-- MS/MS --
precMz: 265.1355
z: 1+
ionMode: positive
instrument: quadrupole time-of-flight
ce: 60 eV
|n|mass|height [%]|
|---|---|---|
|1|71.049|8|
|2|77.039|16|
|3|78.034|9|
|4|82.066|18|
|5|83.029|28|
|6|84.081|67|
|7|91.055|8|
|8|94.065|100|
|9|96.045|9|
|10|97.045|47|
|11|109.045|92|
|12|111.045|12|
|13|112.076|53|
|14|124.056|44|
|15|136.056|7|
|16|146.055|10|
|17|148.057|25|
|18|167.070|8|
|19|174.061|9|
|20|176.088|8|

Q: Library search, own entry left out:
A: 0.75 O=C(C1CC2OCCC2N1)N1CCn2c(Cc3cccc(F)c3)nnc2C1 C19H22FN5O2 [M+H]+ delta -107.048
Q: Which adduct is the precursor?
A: [M+H]+
Q: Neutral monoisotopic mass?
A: 264.1274
Q: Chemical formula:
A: C14H17FN2O2
Q: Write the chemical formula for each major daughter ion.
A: 112.076 C6H10NO+; 109.045 C7H6F+; 97.045 C6H6F+; 94.065 C6H8N+; 84.081 C5H10N+
Q: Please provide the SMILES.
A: Fc1ccc(NC(=O)C2CCN(C)C(=O)C2)cc1C
